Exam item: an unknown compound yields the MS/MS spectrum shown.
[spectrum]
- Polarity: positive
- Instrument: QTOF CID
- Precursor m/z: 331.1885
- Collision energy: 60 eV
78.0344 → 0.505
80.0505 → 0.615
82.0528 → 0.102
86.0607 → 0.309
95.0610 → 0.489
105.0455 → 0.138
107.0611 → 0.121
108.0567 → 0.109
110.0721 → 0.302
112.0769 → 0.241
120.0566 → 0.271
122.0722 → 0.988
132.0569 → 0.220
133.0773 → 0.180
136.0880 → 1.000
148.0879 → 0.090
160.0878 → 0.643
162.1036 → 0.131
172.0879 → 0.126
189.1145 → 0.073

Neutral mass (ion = [M+H]+): 331.1885 - 1.0073 = 330.1812 Da.
Entry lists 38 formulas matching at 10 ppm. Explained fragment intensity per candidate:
C16H22N6O2 +2.4 ppm, 100%
C13H26N6O2S -7.8 ppm, 86%
C11H20F2N10 -8.6 ppm, 92%
C21H22N4 -9.8 ppm, 92%
C14H21F3N6 +9.8 ppm, 90%
Under C16H22N6O2, m/z 112.0769 reads as C6H10NO+; under C21H22N4 it has no valid formula.
Preferred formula C16H22N6O2 -- +2.4 ppm, RDBE 9, strongest fragment support.
Identify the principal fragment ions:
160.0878 C9H10N3+, loss of C7H13N3O2
136.0880 C7H10N3+, loss of C9H13N3O2
122.0722 C6H8N3+, loss of C10H15N3O2
95.0610 C5H7N2+, loss of C11H16N4O2
86.0607 C4H8NO+, loss of C12H15N5O
80.0505 C5H6N+, loss of C11H17N5O2
78.0344 C5H4N+, loss of C11H19N5O2
Confirmed: COC1CC(c2nc(C3CC3)n[nH]2)N(Cc2noc(C3CC3)n2)C1 (C16H22N6O2).
